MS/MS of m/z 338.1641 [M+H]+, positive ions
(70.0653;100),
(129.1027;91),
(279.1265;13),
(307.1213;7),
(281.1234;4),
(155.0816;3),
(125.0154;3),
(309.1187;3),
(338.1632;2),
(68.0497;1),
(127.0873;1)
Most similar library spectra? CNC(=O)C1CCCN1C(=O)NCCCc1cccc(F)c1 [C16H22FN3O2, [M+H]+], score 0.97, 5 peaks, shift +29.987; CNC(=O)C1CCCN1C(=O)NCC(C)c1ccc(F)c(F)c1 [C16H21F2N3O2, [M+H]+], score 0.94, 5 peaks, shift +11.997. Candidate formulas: C14H27NO6S (+2.7 ppm), C17H24ClN3O2 (+3.3 ppm), C13H28N3O3PS (-6.2 ppm), C11H24F4N3O2P (+7.7 ppm); 37 CHNOPSFCl formulas within 10 ppm. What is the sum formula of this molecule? C17H24ClN3O2. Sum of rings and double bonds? 7. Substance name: N1-[2-(3-chlorophenyl)-2-methylpropyl]-N2-methylpyrrolidine-1,2-dicarboxamide. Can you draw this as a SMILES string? c1ccc(Cl)cc1C(C)(C)CNC(=O)N1CCCC1C(=O)NC. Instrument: Bruker timsTOF Pro 2. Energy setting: stepped 20/40/60 eV. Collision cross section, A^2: 177.9.
